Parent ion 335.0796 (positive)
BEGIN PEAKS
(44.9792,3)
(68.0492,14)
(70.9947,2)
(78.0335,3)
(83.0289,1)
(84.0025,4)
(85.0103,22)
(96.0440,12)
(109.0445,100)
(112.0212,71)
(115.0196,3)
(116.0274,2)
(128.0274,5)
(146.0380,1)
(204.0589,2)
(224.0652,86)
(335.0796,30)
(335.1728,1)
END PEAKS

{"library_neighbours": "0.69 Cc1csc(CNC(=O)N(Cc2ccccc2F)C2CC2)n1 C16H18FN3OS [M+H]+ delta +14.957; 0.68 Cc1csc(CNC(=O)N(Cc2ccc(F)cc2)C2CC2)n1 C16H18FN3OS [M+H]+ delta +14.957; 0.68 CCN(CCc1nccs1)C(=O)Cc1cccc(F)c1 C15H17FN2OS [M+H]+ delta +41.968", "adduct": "[M+H]+", "formula": "C15H15FN4S2", "fragments": "224.0652 C10H11FN3S+; 112.0212 C5H6NS+; 109.0445 C7H6F+", "rdbe": "10", "smiles": "Cc1nnc(SCc2ccccc2F)n1NCc1cccs1", "instrument": "Orbitrap ID-X", "collision_energy": "NCE 20/30/60 merged"}
